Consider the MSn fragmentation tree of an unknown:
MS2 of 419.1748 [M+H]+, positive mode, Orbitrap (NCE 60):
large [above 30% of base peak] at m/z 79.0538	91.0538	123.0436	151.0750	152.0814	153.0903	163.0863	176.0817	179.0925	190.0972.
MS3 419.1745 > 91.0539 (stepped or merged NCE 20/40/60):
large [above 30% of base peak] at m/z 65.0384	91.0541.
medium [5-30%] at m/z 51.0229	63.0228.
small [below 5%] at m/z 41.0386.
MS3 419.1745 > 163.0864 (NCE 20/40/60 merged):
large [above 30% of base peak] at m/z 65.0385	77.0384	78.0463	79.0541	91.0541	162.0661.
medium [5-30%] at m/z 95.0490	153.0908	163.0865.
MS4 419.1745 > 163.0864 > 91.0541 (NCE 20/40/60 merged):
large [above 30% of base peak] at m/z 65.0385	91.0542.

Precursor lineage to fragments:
C20H27N4O4S+ -(C13H20N4O4S)-> C7H7+
C20H27N4O4S+ -(C11H16N2O3S)-> C9H11N2O+ -(C2H4N2O)-> C7H7+
- Which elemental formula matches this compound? C20H26N4O4S
- Candidate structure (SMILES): CCOc1ccc(S(=O)(=O)N2CC3CN(c4nccc(OC)n4)CC3C2)cc1C
- Name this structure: 2-[5-(4-ethoxy-3-methylbenzenesulfonyl)-octahydropyrrolo[3,4-c]pyrrol-2-yl]-4-methoxypyrimidine
